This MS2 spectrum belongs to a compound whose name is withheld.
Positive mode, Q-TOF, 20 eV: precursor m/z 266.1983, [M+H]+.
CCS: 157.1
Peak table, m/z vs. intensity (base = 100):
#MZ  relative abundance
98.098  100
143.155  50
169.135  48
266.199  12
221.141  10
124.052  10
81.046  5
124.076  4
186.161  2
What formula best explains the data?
C13H23N5O
From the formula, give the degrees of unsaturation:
5
Which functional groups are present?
tertiary amine; urea; piperidine; pyrazole
Propose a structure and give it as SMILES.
CN(C)CC1CCN(C(=O)NCc2cc[nH]n2)CC1
